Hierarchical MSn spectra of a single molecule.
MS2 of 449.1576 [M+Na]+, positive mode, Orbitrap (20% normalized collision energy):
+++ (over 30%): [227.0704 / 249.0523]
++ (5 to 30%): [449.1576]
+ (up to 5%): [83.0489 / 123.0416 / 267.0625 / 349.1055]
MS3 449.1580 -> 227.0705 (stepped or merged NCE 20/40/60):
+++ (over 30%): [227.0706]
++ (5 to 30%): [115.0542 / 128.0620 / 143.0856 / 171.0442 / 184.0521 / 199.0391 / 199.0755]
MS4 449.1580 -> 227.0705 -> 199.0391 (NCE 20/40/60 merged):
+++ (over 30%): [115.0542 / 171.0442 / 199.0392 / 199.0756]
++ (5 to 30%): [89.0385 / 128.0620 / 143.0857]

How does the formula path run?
C24H26NaO7+ -(C10H15NaO4)-> C14H11O3+ -(C2H4)-> C12H7O3+
FORMULA	C24H26O7
CLASS	Furanocoumarins
SMILES	CC=C(C)C(=O)OC1c2c(ccc3ccc(=O)oc23)OC1C(C)(C)OC(=O)C=C(C)C
NAME	3'-Angeloyloxy-4'-senecioyloxy-2',3'-dihydrooroselol
